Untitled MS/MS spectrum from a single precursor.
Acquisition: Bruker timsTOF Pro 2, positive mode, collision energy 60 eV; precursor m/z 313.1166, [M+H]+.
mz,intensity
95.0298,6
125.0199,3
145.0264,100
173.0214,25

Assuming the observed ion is [M+H]+, M is 313.1166 - 1.0073 = 312.1093 Da.
Taking C15H15F3N2O2 from the 52 candidates at 10 ppm (+2.4 ppm error, RDBE 8).
Fragment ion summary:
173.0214 C8H4F3O+, loss of C7H12N2O
145.0264 C7H4F3+, loss of C8H12N2O2
125.0199 C7H3F2+, loss of C8H13FN2O2
Fragment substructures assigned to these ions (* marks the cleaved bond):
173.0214 *C(=O)c1ccccc1C(F)(F)F
145.0264 *c1ccccc1C(F)(F)F
Answer: N-(2-{5-azaspiro[2.3]hexan-5-yl}-2-oxoethyl)-2-(trifluoromethyl)benzamide; C15H15F3N2O2; c1(C(F)(F)F)ccccc1C(=O)NCC(=O)N1CC2(CC2)C1
